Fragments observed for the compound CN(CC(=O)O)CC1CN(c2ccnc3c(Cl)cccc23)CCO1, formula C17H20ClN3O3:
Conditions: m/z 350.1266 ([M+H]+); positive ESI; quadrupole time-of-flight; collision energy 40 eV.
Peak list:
s above 30% of base peak:
74.060 [C3H8NO+]	102.055 [C4H8NO2+]	164.027 [C9H7ClN+]	205.053 [C11H10ClN2+]	261.079 [C14H14ClN2O+]	263.088	292.121 [C15H19ClN3O+]	350.127 [C17H21ClN3O3+]
m 5-30%:
191.037 [C10H8ClN2+]	249.079 [C13H14ClN2O+]
